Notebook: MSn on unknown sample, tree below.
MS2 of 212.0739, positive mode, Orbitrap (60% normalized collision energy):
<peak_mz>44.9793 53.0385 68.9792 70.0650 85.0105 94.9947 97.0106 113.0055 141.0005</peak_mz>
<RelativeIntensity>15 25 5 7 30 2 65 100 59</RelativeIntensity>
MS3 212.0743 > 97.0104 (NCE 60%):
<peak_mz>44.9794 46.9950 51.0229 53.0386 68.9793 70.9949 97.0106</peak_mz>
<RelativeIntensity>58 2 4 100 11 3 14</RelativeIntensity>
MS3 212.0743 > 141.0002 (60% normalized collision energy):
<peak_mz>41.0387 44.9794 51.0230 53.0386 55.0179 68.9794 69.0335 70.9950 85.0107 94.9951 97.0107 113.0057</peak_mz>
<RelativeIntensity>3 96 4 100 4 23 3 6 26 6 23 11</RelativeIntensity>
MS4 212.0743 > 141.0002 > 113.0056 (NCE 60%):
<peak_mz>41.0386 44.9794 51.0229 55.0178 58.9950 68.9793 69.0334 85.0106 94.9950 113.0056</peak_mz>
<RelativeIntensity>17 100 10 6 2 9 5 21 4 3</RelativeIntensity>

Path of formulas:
C10H14NO2S+ -(C5H9NO2)-> C5H5S+
C10H14NO2S+ -(C4H9N)-> C6H5O2S+ -(CO)-> C5H5OS+
Question: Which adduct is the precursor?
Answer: [M+H]+
Question: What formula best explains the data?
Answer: C10H13NO2S
Question: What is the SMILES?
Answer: O=C(O)c1ccc(CN2CCCC2)s1
